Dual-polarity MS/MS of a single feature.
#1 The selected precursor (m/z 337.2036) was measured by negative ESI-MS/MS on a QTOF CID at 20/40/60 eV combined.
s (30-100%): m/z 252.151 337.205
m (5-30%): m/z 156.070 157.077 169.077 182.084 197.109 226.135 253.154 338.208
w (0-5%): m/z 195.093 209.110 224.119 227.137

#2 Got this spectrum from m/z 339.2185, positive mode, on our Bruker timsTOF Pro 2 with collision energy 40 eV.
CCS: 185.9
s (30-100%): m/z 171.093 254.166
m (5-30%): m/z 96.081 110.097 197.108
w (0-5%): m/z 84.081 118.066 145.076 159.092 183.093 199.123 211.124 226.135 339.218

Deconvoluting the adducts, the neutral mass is 338.2109 from 337.2036 as [M-H]-, 338.2112 from 339.2185 as [M+H]+.
Q: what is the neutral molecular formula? C20H26N4O
Which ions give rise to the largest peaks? from the [M-H]- precursor, 252.151 C16H18N3-; 226.135 C14H16N3-; 197.109 C13H13N2-; 169.077 C11H9N2-; 156.070 C10H8N2-
Suggested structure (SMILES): CC(C(=O)NC1CC1)N1CCCC(c2nc(-c3ccccc3)c[nH]2)C1
